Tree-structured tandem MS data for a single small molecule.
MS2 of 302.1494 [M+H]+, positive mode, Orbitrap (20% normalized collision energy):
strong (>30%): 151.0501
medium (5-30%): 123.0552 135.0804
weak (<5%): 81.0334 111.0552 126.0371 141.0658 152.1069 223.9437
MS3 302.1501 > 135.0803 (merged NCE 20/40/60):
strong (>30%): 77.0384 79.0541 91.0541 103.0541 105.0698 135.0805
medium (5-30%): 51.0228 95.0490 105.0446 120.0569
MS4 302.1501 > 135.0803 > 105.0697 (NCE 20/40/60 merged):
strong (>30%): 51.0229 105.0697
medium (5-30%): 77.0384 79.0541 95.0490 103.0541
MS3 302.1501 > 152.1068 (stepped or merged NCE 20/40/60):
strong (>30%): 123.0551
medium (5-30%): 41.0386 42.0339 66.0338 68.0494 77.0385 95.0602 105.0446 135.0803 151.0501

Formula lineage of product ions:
C16H20N3O3+ -(C7H9N3O2)-> C9H11O+ -(CH2O)-> C8H9+
C16H20N3O3+ -(C7H6N2O2)-> C9H14NO+
Formula	C16H19N3O3
Smiles	COc1ccc(CCNC(=O)Cn2nc(C)ccc2=O)cc1
